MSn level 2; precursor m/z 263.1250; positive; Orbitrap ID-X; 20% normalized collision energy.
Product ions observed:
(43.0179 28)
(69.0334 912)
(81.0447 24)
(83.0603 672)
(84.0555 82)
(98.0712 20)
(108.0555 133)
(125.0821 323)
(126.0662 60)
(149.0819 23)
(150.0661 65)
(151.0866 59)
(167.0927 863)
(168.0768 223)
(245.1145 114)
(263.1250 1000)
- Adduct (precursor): [M+H]+
- Give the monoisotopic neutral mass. 262.1178
- Candidate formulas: C11H14N6O2 (-0.4 ppm), C11H22N2OS2 (+1.4 ppm), C8H18ClF3N4 (+2.0 ppm), C10H18N2O6 (+4.7 ppm), C8H15FN6O3 (-4.7 ppm); 9 CHNOPSFCl formulas within 5 ppm
- What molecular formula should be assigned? C11H14N6O2
- Assigned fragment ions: 245.1145 C11H13N6O+; 167.0927 C7H11N4O+; 150.0661 C7H8N3O+; 125.0821 C5H9N4+; 84.0555 C3H6N3+; 69.0334 C4H5O+
- Losses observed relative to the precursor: H2O (water) to 245.1145
- How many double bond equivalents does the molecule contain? 8
- Inferred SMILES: Cc1nc(Cn2nnc(NC(=O)C3CC3)c2C)no1
